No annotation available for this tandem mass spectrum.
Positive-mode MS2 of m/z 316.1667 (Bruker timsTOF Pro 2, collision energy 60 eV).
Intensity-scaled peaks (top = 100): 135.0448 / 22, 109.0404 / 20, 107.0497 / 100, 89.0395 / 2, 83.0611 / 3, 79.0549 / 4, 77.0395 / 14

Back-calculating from [M+H]+, 316.1667 - 1.0073 yields a neutral mass of 315.1594 Da.
For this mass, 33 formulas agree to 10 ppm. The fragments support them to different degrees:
C14H22FN3O4 0.0 ppm, 100%
C10H21N9OS +1.4 ppm, 100%
C17H21N3O3 +3.6 ppm, 100%
Rather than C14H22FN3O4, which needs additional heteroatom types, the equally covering C17H21N3O3 is selected (+3.6 ppm, RDBE 9).
The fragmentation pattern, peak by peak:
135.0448 C8H7O2+, loss of C9H15N3O
109.0404 C5H5N2O+, loss of C12H17NO2
107.0497 C7H7O+, loss of C10H15N3O2
83.0611 C4H7N2+, loss of C13H15NO3
79.0549 C6H7+, loss of C11H15N3O3
77.0395 C6H5+, loss of C11H17N3O3; phenyl
Each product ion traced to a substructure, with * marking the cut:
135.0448 *Cc1ccc(C(=O)O)cc1
109.0404 *C(=O)c1cn(*)nc1C
107.0497 *C(=O)c1ccc(*)cc1
83.0611 *c1cn(*)nc1C
Hence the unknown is Cc1nn(C(C)(C)C)cc1C(=O)NCc1ccc(C(=O)O)cc1, corresponding to C17H21N3O3.
